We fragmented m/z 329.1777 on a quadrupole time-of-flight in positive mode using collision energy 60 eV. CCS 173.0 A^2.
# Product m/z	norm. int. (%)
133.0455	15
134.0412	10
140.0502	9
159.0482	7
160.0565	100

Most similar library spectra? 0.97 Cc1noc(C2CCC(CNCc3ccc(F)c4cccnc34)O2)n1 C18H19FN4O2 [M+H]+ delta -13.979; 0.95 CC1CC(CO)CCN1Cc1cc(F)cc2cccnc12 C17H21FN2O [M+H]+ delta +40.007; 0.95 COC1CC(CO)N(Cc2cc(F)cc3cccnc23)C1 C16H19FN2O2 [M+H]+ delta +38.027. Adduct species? [M+H]+. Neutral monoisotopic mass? 328.1699. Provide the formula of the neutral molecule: C18H21FN4O. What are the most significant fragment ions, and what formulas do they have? 160.0565 C10H7FN+, 159.0482 C10H6FN+. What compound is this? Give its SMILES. O=C1NCCN1C1CCN(Cc2ccc(F)c3cccnc23)CC1.
